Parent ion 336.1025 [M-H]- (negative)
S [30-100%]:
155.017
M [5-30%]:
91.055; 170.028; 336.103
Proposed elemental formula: C15H19N3O4S
Precursor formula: C15H18N3O4S-
Exercise: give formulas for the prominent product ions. 170.028 C7H8NO2S-, 155.017 C7H7O2S-, 91.055 C7H7-
Output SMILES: n1(C)nc(C)c(C(NS(=O)(=O)c2ccc(C)cc2)C(=O)O)c1C
Chemical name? 2-(4-methylbenzenesulfonamido)-2-(1,3,5-trimethyl-1H-pyrazol-4-yl)acetic acid
Instrument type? Bruker timsTOF Pro 2
CE: 20/40/60 eV combined
Collision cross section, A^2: 177.1
